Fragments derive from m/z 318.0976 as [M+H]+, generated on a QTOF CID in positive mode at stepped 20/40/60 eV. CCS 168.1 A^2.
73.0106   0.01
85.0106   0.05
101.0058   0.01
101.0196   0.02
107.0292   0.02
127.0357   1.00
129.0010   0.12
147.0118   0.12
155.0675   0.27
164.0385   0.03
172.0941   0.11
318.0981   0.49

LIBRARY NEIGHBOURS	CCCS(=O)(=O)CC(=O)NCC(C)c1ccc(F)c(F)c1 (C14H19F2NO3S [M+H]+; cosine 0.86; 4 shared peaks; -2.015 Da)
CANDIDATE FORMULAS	C14H17F2NO3S (+1.9 ppm), C15H10F3N5 (+4.7 ppm), C11H21F2NO3S2 (-8.7 ppm); 56 CHNOPSFCl formulas within 10 ppm
FORMULA	C14H17F2NO3S
FRAGMENTS	172.0941 C9H12F2N+, 155.0675 C9H9F2+, 147.0118 C5H7O3S+, 129.0010 C5H5O2S+, 127.0357 C7H5F2+
SMILES	CC(CNC(=O)C1CCS(=O)(=O)C1)c1ccc(F)cc1F
